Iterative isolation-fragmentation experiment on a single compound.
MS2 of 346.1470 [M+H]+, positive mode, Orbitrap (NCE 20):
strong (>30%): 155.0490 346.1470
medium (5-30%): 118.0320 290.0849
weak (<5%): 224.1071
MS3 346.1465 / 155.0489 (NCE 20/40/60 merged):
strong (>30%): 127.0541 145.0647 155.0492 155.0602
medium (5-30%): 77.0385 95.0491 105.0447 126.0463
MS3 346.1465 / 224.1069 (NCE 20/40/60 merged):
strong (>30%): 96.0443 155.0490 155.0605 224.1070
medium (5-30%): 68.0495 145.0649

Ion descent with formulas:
C19H24NO3S+, minus C8H17NO2S gives C11H7O+
C19H24NO3S+, minus C4H10O2S gives C15H14NO+
- Neutral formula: C19H23NO3S
- Proposed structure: CC(C)(C)S(=O)(=O)C1CCN(C(=O)c2ccc3ccccc3c2)C1
